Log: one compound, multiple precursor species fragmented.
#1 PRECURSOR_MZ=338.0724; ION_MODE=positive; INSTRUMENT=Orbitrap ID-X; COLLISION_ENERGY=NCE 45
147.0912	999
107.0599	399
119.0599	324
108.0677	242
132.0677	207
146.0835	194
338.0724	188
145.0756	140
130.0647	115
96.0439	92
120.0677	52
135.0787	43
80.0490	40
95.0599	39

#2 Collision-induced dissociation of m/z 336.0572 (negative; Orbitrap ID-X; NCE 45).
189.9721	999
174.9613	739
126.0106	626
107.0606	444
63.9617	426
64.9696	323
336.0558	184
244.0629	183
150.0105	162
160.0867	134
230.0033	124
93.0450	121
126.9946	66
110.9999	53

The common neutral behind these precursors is 337.0651 from 338.0724 as [M+H]+; 337.0645 from 336.0572 as [M-H]-.
Question: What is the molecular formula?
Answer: C15H16ClN3O2S
Question: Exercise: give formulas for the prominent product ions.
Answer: from the [M-H]- precursor, 189.9721 C6H5ClNO2S-, 160.0867 C9H10N3-, 107.0606 C6H7N2-, 64.9696 HO2S-, 63.9617 O2S-
Question: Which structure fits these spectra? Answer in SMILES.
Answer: c1(Cl)cccc(S(=O)(=O)NC2CCN(c3ccccn3)C2)c1
